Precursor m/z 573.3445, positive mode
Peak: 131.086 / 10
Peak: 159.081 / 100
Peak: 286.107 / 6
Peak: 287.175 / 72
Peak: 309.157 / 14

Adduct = [2M+H]+
Neutral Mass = 286.1681
Formula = C17H22N2O2
Fragments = 287.175 C17H23N2O2+, 159.081 C11H11O+, 131.086 C10H11+
Smiles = CC1(CNC(=O)c2cccc3c2CCCC3)CCC(=O)N1
Instrument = Bruker timsTOF Pro 2
Collision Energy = 20/40/60 eV combined
Ccs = 234.4
